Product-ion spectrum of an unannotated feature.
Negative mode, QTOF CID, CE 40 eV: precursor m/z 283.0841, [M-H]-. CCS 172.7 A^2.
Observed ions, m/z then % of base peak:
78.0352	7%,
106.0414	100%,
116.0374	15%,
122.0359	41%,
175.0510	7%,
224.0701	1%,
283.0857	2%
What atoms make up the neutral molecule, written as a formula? C14H12N4O3. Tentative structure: c1ccc(-c2noc(-c3cc(C)[nH]n3)n2)cc1C(=O)OC.
